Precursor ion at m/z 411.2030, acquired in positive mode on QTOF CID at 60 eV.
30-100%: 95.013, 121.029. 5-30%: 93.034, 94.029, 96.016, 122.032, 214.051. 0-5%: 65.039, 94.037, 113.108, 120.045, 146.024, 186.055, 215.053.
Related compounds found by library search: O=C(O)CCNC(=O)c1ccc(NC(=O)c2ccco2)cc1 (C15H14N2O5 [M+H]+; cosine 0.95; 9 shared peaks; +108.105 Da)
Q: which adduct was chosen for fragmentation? [M+H]+
exact_mass_neutral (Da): 410.1954
What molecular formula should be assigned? C22H26N4O4
Identify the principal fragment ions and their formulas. 214.051 C12H8NO3+; 113.108 C6H13N2+; 95.013 C5H3O2+; 94.029 C5H4NO+; 93.034 C6H5O+
Give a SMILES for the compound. CC(C(=O)NC1CC1)N1CCN(C(=O)c2ccc(NC(=O)c3ccco3)cc2)CC1
